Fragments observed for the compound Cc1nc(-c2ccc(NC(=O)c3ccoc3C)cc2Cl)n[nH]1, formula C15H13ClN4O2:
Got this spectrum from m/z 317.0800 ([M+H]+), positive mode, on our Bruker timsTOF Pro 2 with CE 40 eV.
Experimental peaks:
{"mz": 109.0291, "int": 100.0};{"mz": 174.0906, "int": 5.9};{"mz": 207.0433, "int": 5.8};{"mz": 208.0510, "int": 6.9};{"mz": 209.0594, "int": 55.4};{"mz": 210.0436, "int": 58.3};{"mz": 235.0386, "int": 36.6};{"mz": 317.0802, "int": 17.5}
CCS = 178.0
